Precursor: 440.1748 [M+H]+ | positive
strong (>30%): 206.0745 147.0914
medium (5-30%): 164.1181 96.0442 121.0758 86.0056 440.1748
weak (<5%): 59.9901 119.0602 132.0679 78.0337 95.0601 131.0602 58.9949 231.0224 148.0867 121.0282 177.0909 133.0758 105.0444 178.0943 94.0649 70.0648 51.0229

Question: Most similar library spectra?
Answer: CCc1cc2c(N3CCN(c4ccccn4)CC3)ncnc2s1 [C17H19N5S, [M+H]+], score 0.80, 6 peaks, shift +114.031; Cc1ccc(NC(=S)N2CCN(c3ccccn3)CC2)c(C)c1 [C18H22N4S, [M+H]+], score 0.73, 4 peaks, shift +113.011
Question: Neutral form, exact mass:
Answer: 439.1678
Question: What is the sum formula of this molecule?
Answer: C22H25N5O3S
Question: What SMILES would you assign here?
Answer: CCOC(=O)c1[nH]c2ccc(OC)cc2c1NC(=S)N1CCN(c2ccccn2)CC1
Question: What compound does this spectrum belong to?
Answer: ETHYL 5-METHOXY-3-{[4-(PYRIDIN-2-YL)PIPERAZINE-1-CARBOTHIOYL]AMINO}-1H-INDOLE-2-CARBOXYLATE
Question: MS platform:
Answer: Orbitrap ID-X, MSn scans merged into one pseudo-MS2
Question: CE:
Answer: stepped or merged NCE 15/20/40/60
